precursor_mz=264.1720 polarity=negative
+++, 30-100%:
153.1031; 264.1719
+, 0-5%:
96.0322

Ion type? [M-H]-. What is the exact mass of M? 265.1790. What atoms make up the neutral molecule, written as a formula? C14H23N3O2. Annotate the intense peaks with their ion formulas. 153.1031 C8H13N2O-. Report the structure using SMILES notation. CC(C)Cn1[nH]c(CC(=O)NC2CCCC2)cc1=O. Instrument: Bruker timsTOF Pro 2. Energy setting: 20 eV. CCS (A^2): 247.2.
